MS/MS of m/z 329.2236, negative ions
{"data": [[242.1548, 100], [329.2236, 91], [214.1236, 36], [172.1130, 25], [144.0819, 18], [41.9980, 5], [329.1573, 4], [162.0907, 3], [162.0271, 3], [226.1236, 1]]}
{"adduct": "[M-H]-", "neutral_mass": "330.2307", "candidate_formulas": "C20H30N2O2 (+0.4 ppm), C13H30N8S (-1.6 ppm), C10H28F2N8O2 (+1.7 ppm), C15H31ClN6 (+3.0 ppm), C18H35O3P (-4.6 ppm); 7 CHNOPSFCl formulas within 5 ppm", "formula": "C20H30N2O2", "fragments": "242.1548 C16H20NO-, 214.1236 C14H16NO-, 172.1130 C12H14N-, 144.0819 C10H10N-, 41.9980 CNO-", "smiles": "CC(C)NC(=O)C1(c2ccc(NC(=O)C(C)C)cc2)CCCCC1", "instrument": "Orbitrap ID-X, MSn scans merged into one pseudo-MS2", "collision_energy": "merged NCE 20/40/60"}
